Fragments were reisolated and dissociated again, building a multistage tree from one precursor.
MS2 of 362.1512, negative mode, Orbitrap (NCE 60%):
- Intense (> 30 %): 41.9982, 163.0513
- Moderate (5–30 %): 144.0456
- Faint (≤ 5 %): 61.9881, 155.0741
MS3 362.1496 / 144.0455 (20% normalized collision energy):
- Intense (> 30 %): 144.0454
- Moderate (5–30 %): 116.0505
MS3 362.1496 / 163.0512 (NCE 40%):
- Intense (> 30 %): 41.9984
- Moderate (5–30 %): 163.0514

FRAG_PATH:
C21H20N3O3-, minus C12H14N2O2 gives C9H6NO-
C21H20N3O3-, minus C13H13NO gives C8H7N2O2-
Q: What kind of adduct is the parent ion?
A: [M-H]-
Q: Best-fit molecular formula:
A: C21H21N3O3
Q: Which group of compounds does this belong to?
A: Organoheterocyclic compounds > Piperazinoazepines
Q: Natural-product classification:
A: Alkaloids > Anthranilic acid alkaloids
Q: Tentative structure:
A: c1ccc2c(c1)C(=O)C1(CC3C(=O)N4CCC=C4C(=O)N3C=CC1(C)C)N2
Q: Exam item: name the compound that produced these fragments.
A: Austamide
Q: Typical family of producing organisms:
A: Trichocomaceae
